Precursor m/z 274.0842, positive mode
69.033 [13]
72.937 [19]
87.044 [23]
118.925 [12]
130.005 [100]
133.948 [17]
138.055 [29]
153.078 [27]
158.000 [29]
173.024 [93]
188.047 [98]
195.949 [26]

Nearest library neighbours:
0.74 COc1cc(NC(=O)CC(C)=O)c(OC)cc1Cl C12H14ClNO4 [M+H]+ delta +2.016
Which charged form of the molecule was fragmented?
[M+H]+
Which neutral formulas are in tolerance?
C12H16ClNO4 (+0.5 ppm), C9H17ClFNO5 (-3.7 ppm), C6H17ClN5O3P (+4.3 ppm), C13H12ClN5 (-4.4 ppm); 18 CHNOPSFCl formulas within 5 ppm
MolecularFormula:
C12H16ClNO4
Give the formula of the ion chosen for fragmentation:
C12H17ClNO4+
MS2 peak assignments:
188.047 C8H11ClNO2+, 173.024 C10H5O3+, 153.078 C8H11NO2+, 138.055 C7H8NO2+, 87.044 C4H7O2+
Q: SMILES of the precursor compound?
c1(OC)cc(NC(=O)CCCO)c(OC)cc1Cl
Instrument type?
Orbitrap ID-X, MSn scans merged into one pseudo-MS2
Energy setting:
stepped or merged NCE 15/20/40/60
